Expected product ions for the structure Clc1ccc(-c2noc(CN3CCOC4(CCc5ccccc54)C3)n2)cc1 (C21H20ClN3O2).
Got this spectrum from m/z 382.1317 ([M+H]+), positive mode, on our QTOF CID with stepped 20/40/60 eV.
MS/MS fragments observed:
# above 30% of base peak
129.0709 [C10H9+], 202.1239 [C13H16NO+]
# 5-30%
127.0552 [C10H7+], 128.0629 [C10H8+], 158.0975 [C11H12N+], 189.1159, 382.1327 [C21H21ClN3O2+]
# below 5%
117.0709 [C9H9+], 131.0865 [C10H11+], 156.0819 [C11H10N+], 157.0897 [C11H11N+], 172.0881, 236.0595 [C11H11ClN3O+]
Ion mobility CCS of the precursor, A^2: 195.9
